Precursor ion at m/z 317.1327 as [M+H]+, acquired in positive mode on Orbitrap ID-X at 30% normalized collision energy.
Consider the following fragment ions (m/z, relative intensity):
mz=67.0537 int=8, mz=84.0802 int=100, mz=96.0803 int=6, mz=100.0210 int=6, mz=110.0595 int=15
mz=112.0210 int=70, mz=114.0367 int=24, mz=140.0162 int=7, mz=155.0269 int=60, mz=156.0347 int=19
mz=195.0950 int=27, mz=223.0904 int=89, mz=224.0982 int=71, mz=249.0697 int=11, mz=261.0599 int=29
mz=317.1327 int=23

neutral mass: 316.1245
precursor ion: C17H21N2O2S+
fragments: 224.0982 C11H16N2OS+, 223.0904 C11H15N2OS+, 195.0950 C10H15N2S+, 156.0347 C6H8N2OS+, 155.0269 C6H7N2OS+, 114.0367 C5H8NS+, 112.0210 C5H6NS+, 84.0802 C5H10N+
formula: C17H20N2O2S
smiles: Cc1nc(COc2ccccc2)sc1C(=O)NC1CCCC1
